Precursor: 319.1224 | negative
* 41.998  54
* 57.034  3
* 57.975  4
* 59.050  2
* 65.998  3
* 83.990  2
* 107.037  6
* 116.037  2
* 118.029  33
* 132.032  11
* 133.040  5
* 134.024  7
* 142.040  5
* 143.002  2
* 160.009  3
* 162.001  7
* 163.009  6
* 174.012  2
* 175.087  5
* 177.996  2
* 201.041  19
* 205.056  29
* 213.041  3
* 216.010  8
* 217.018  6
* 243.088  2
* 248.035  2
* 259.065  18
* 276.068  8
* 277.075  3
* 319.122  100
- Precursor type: [M-H]-
- Formulas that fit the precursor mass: C12H18F2N4O4 (+0.2 ppm), C15H20N4O2S (-3.2 ppm), C12H22Cl2N6 (+4.3 ppm); 25 CHNOPSFCl formulas within 5 ppm
- Neutral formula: C15H20N4O2S
- Annotate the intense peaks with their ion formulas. 277.075 C12H13N4O2S-, 276.068 C12H12N4O2S-, 259.065 C12H11N4OS-, 217.018 C9H5N4OS-, 201.041 C9H5N4O2-, 41.998 CNO-
- Structure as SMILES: CCCSc1n[nH]c(=O)nc1Nc1ccccc1OC(C)C
- Name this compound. 5-(2-isopropoxyanilino)-6-(propylsulfanyl)-1,2,4-triazin-3(2H)-one
- Instrument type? Orbitrap ID-X
- CE: merged NCE 20/30/60
